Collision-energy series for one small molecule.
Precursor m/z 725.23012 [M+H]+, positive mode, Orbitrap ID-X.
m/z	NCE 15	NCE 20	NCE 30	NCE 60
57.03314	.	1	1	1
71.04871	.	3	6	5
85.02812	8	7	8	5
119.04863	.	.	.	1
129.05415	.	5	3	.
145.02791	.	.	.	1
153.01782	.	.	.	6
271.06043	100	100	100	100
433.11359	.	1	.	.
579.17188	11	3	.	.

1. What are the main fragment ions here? 579.17188 C27H31O14+, 271.06043 C15H11O5+
2. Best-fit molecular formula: C33H40O18
3. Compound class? Flavonoid glycosides
4. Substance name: Ligustroflavone
5. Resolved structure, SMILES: CC1OC(OCC2OC(Oc3cc(O)c4c(=O)cc(-c5ccc(O)cc5)oc4c3)C(OC3OC(C)C(O)C(O)C3O)C(O)C2O)C(O)C(O)C1O
6. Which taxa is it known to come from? Ligustrum vulgare
